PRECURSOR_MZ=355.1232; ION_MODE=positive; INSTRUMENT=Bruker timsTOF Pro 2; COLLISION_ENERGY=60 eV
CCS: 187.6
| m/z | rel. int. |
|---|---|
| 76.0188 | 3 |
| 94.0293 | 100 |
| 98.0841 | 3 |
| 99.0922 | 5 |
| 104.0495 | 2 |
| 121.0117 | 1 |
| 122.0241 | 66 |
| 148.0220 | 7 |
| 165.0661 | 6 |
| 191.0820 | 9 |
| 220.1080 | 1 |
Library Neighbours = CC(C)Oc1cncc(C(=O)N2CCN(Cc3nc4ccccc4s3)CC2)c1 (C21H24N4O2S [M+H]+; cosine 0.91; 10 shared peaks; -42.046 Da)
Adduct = [M+H]+
Candidate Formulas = C18H18N4O2S (+2.5 ppm), C16H28Cl2O2S (-7.9 ppm), C12H23ClN4O4S (+8.7 ppm), C17H17F3N2O3 (-9.0 ppm); 95 CHNOPSFCl formulas within 10 ppm
Formula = C18H18N4O2S
Fragments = 191.0820 C10H11N2O2+, 165.0661 C8H9N2O2+, 148.0220 C8H6NS+, 122.0241 C6H4NO2+, 94.0293 C5H4NO+
Smiles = O=C(c1cncc(O)c1)N1CCN(Cc2nc3ccccc3s2)CC1
